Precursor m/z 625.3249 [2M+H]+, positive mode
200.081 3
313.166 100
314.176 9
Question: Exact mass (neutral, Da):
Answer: 312.1586
Question: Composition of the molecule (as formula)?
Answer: C17H20N4O2
Question: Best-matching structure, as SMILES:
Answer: n1c(-c2ccc(C(=O)N3CC(O)C4(CC4)C3)cc2)n[nH]c1CC
Question: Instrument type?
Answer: Bruker timsTOF Pro 2
Question: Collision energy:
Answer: 20 eV
Question: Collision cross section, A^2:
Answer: 259.6
